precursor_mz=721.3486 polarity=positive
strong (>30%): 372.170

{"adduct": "[2M+Na]+", "formula": "C18H24FN3O3", "instrument": "Bruker timsTOF Pro 2", "collision_energy": "stepped 20/40/60 eV", "ccs": "265.1"}
